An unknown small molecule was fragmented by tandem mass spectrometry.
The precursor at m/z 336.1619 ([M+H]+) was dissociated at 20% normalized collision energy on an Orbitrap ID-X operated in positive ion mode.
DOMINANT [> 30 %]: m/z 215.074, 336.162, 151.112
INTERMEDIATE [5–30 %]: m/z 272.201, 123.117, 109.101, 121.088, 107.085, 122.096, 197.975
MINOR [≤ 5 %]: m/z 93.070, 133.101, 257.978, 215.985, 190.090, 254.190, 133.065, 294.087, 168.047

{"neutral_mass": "335.1555", "fragments": "215.074 C10H15O3S+, 151.112 C10H15O+, 123.117 C9H15+, 121.088 C8H11N+, 109.101 C8H13+", "formula": "C18H25NO3S", "smiles": "Cc1ccc(NS(=O)(=O)CC23CCC(CC2=O)C3(C)C)cc1C"}
